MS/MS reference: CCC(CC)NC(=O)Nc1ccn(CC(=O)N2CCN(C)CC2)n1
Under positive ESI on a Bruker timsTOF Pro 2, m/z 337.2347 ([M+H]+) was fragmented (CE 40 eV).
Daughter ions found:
m/z;Abund
86.0602;10
96.0562;100
99.0921;13
101.1081;60
122.0357;50
124.0514;10
150.0305;21
167.0568;24
193.0724;16
207.0883;22
224.1511;13
250.1304;39
Ion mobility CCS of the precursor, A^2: 181.3
